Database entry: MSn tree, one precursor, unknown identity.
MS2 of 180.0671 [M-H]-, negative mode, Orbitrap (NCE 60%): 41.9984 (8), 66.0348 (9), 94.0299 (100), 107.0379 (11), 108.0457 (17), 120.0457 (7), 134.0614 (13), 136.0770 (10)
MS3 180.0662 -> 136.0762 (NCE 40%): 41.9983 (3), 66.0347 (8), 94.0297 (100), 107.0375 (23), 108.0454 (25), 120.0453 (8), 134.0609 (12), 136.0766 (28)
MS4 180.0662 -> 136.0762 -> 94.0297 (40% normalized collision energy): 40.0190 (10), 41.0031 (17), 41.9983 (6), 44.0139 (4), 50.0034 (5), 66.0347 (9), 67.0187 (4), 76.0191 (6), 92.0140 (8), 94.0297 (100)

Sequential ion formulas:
C9H10NO3- -(CO2)-> C8H10NO- -(C3H6)-> C5H4NO-
1. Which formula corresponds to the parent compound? C9H11NO3
2. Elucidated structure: CC(C)c1ccc(C(=O)O)c(=O)[nH]1
